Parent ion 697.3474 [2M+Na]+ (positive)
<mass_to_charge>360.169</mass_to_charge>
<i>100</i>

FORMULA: C20H23N3O2
PRECURSOR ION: C40H46N6NaO4+
FRAGMENTS: 360.169 C20H23N3NaO2+
RDBE: 11
INSTRUMENT: Bruker timsTOF Pro 2
COLLISION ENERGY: stepped 20/40/60 eV
CCS: 256.1
